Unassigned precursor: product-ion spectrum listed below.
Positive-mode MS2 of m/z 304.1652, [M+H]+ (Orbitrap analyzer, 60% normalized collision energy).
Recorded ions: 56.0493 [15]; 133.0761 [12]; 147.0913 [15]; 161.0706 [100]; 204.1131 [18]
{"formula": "C16H21N3O3", "smiles": "O(C(=O)N1CCC2(CC1)C(=O)Nc1ncccc12)C(C)(C)C"}
